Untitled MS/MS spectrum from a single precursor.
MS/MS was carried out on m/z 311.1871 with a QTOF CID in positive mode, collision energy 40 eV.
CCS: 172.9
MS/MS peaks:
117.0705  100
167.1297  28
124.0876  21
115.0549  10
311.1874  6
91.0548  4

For [M+H]+ the neutral molecule weighs 311.1871 - 1.0073 = 310.1798.
Formula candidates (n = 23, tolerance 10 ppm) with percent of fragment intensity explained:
C18H22N4O +1.5 ppm, 100%
C15H23FN4O2 -2.2 ppm, 100%
C16H27N2O2P -3.8 ppm, 100%
C11H19FN10 +6.5 ppm, 100%
C15H26N4OS -9.4 ppm, 100%
C18H22N4O and C11H19FN10 explain the fragments about equally well. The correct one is C18H22N4O (+1.5 ppm, RDBE 10).
Candidate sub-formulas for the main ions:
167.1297 C8H15N4+, loss of C10H8O
124.0876 C6H10N3+, loss of C12H13NO
117.0705 C9H9+, loss of C9H14N4O
115.0549 C9H7+, loss of C9H16N4O
91.0548 C7H7+, loss of C11H16N4O; benzyl/tropylium
The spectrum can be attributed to 7-(2,3-dihydro-1H-indene-1-carbonyl)-3-(propan-2-yl)-5H,6H,7H,8H-[1,2,4]triazolo[4,3-a]pyrazine, C18H22N4O, n1nc2n(c1C(C)C)CCN(C(=O)C1CCc3ccccc31)C2.
